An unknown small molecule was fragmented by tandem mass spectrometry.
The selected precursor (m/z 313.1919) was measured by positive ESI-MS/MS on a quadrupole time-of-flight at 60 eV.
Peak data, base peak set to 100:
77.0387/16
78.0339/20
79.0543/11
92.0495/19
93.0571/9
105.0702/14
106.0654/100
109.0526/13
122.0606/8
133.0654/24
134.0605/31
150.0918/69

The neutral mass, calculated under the [M+H]+ assumption, is 313.1919 - 1.0073 = 312.1846 Da.
25 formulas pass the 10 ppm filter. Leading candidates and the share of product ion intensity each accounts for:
C16H25FN2O3 -1.0 ppm, 100%
C19H24N2O2 +2.7 ppm, 100%
C14H25ClN6 +5.4 ppm, 100%
Tie-break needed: C19H24N2O2 = C14H25ClN6 on fragment coverage. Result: C19H24N2O2 (+2.7 ppm, RDBE 9).
Fragment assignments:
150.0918 C9H12NO+, loss of C10H13NO
134.0605 C8H8NO+, loss of C11H17NO
122.0606 C7H8NO+, loss of C12H17NO
106.0654 C7H8N+, loss of C12H17NO2
93.0571 C6H7N+, loss of C13H18NO2
92.0495 C6H6N+, loss of C13H19NO2
79.0543 C6H7+, loss of C13H18N2O2
78.0339 C5H4N+, loss of C14H21NO2
77.0387 C6H5+, loss of C13H20N2O2; phenyl
Answer: N-(5-tert-butyl-2-methoxyphenyl)-3-(pyridin-3-yl)propanamide; C19H24N2O2; COc1ccc(C(C)(C)C)cc1NC(=O)CCc1cccnc1
